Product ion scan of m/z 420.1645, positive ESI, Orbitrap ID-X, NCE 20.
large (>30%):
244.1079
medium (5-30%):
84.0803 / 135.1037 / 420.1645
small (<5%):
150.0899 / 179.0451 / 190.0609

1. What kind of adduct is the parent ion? [M+H]+
2. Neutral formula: C20H20F3N5O2
3. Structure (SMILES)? CN(c1ncccc1C(F)(F)F)C1CCCN(C(=O)c2cc(-c3ccco3)[nH]n2)C1
